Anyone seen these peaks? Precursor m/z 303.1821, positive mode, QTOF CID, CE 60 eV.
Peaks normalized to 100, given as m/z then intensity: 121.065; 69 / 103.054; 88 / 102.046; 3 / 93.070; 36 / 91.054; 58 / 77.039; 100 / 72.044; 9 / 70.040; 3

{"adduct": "[M+H]+", "precursor_ion": "C16H23N4O2+", "formula": "C16H22N4O2", "rdbe": "8", "smiles": "CC(C)Oc1cccc(C(C)NC(=O)CCn2cncn2)c1"}
